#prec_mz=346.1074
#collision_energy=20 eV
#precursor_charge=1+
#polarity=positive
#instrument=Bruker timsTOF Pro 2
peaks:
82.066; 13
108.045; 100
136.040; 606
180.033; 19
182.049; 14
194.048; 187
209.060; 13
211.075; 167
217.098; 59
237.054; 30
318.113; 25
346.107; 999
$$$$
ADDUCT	[M+H]+
NEUTRAL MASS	345.0993
FORMULA	C16H16ClN5O2
GROUPS	amide, piperazine, pyrrolidine, pyrimidine, aryl chloride
SMILES	O=C(c1conc1C1CC1)N1CC2CC1CN2c1ncc(Cl)cn1
NAME	(1S,4S)-2-(5-chloropyrimidin-2-yl)-5-(3-cyclopropyl-1,2-oxazole-4-carbonyl)-2,5-diazabicyclo[2.2.1]heptane
